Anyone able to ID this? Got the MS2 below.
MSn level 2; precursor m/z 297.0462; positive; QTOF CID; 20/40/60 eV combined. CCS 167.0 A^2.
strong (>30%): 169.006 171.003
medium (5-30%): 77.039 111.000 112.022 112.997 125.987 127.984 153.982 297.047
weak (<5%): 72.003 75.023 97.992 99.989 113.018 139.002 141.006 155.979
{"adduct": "[M+H]+", "formula": "C13H13ClN2O2S", "smiles": "COc1ccc(Cl)cc1C(=O)NCc1nc(C)cs1", "name": "5-chloro-2-methoxy-N-[(4-methyl-1,3-thiazol-2-yl)methyl]benzamide"}
